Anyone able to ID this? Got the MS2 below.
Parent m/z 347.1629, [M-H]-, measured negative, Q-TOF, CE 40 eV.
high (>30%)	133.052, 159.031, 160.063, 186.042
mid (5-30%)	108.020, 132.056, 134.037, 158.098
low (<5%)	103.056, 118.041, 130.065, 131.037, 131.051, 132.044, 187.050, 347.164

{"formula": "C19H20N6O", "smiles": "C1(CC)c2ccccc2CCN1C(=O)Nc1cnn(-c2ncccn2)c1", "name": "1-ethyl-N-[1-(pyrimidin-2-yl)-1H-pyrazol-4-yl]-1,2,3,4-tetrahydroisoquinoline-2-carboxamide"}
